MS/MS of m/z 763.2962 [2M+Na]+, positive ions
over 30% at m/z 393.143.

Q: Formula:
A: C20H22N2O5
Q: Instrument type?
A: Bruker timsTOF Pro 2
Q: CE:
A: 20/40/60 eV combined
Q: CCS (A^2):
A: 261.9
